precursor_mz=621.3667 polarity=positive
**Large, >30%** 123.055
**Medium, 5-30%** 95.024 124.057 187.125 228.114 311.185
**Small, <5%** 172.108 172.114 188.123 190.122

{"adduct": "[2M+H]+", "formula": "C18H22N4O", "smiles": "CCn1cc(C(=O)N2CC3CCCN3Cc3ccccc32)cn1", "instrument": "Bruker timsTOF Pro 2", "collision_energy": "60 eV", "ccs": "240.6"}
